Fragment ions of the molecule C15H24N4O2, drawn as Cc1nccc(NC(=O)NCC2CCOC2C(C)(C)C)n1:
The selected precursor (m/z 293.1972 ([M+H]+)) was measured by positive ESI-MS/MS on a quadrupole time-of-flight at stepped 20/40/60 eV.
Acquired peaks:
69.045:7[C3H5N2+] 93.045:4[C5H5N2+] 110.072:100[C5H8N3+] 136.051:10[C6H6N3O+] 293.197:5[C15H25N4O2+]
